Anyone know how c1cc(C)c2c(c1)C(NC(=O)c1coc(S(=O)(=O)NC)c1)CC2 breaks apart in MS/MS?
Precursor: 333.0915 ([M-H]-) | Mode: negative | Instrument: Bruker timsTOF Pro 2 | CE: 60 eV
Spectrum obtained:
peakList = {63.9628: 91, 64.9706: 70, 67.0195: 50, 68.9983: 28, 80.9648: 15, 93.9969: 100, 129.0703: 33, 129.0728: 8, 143.0858: 2, 144.0794: 6, 160.0076: 4, 166.0654: 3, 226.0909: 2}
